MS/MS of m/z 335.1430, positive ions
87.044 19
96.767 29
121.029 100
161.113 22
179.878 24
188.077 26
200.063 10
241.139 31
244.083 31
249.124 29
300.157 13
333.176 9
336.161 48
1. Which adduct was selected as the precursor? [M+H]+
2. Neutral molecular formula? C17H22N2O3S
3. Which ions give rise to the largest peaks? 241.139 C12H21N2OS+; 121.029 C7H5O2+
4. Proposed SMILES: Cc1csc(=O)n1CCC(=O)N1CCC(C)CC1c1ccco1
5. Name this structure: 3-{3-[2-(furan-2-yl)-4-methylpiperidin-1-yl]-3-oxopropyl}-4-methyl-2,3-dihydro-1,3-thiazol-2-one
6. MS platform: Bruker timsTOF Pro 2
7. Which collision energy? stepped 20/40/60 eV
8. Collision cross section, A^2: 266.1
